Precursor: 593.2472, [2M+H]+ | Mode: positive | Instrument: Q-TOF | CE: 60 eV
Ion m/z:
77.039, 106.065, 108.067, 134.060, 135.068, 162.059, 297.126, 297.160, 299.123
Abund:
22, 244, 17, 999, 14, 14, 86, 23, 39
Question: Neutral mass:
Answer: 296.1195
Question: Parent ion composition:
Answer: C28H41N4O6S2+
Question: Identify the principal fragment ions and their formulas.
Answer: 297.126 C14H21N2O3S+, 134.060 C8H8NO+, 106.065 C7H8N+
Question: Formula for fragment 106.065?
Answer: C7H8N+
Question: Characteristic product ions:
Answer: 77.039 = phenyl
Question: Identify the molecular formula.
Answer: C14H20N2O3S
Question: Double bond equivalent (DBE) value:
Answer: 6
Question: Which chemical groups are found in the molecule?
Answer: amide; sulfone; tertiary amine; benzene ring
Question: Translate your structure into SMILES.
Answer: CC1CCS(=O)(=O)CCN1Cc1ccc(C(N)=O)cc1
